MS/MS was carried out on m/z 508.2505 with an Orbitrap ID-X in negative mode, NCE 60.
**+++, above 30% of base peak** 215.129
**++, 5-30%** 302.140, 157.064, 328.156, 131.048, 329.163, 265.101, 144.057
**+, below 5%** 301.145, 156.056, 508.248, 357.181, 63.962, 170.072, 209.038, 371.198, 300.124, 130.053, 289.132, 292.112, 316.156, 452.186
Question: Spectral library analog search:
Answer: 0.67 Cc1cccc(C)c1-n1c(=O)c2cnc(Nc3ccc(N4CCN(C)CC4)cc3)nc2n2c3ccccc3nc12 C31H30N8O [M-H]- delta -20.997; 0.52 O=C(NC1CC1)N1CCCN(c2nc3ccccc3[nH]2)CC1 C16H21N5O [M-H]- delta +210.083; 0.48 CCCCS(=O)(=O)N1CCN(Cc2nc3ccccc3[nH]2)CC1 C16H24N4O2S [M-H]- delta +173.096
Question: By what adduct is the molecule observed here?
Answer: [M-H]-
Question: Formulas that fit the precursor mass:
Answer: C16H40ClN7O9 (+0.3 ppm), C26H35N7O2S (+0.9 ppm), C25H40ClN5O2S (-2.6 ppm), C17H35N9O9 (+3.9 ppm), C23H41F2N3O3S2 (+4.0 ppm); 98 CHNOPSFCl formulas within 5 ppm
Question: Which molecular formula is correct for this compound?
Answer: C26H35N7O2S
Question: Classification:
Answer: Diazinanes / Piperazines
Question: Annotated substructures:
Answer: tertiary amine, aniline nitrogen, sulfonamide, benzene ring, piperazine, pyrimidine
Question: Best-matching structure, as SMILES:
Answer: Cc1cnc(Nc2ccc(N3CCN(C)CC3)cc2)nc1Nc1cccc(S(=O)(=O)NC(C)(C)C)c1
